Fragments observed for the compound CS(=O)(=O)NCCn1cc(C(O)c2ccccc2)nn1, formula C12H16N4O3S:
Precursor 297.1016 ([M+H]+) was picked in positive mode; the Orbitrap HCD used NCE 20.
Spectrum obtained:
44.0496/69 C2H6N+,69.0447/34,71.0604/63,91.0543/76 C7H7+,115.0544/34
122.0271/999 C3H8NO2S+,130.0652/64,144.0809/30,149.0380/512,156.0808/24
160.0758/658,171.0919/200 C11H11N2+,172.0998/75,173.1076/47,251.0852/456
